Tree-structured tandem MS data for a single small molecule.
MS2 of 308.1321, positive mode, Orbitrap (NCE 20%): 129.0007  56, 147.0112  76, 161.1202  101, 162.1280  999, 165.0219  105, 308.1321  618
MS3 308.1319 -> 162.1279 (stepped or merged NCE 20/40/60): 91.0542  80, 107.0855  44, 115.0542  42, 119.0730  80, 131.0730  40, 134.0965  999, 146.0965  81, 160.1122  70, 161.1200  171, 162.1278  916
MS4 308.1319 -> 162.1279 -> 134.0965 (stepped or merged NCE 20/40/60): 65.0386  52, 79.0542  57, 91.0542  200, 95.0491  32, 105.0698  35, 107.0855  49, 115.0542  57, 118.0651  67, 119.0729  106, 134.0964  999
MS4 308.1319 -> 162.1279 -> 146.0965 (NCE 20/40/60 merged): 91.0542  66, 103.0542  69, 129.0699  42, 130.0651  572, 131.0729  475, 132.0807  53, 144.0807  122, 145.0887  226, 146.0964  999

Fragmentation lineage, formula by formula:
C16H22NO3S+ -(C5H6O3S)-> C11H16N+ -(C2H4)-> C9H12N+
C16H22NO3S+ -(C5H6O3S)-> C11H16N+ -(CH4)-> C10H12N+
ADDUCT: [M+H]+
FORMULA: C16H21NO3S
SMILES: Cc1cc(C)c2c(c1)N(C(=O)C1CCS(=O)(=O)C1)CCC2
